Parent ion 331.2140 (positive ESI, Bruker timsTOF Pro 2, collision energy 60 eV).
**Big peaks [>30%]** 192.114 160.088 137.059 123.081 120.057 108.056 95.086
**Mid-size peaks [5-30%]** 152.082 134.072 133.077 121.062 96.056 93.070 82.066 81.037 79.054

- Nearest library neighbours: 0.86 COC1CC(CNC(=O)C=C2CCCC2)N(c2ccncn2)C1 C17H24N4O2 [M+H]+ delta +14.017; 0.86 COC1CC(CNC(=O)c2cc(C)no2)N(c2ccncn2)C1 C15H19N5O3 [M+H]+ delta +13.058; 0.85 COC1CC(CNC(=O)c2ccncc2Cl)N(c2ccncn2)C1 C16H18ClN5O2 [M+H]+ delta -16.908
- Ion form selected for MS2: [M+H]+
- Elemental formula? C18H26N4O2
- functional_groups: amide; methoxy; pyrrolidine; pyrimidine
- Connectivity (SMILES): COC1CC(CNC(=O)C=C2CCCCC2)N(c2ccncn2)C1
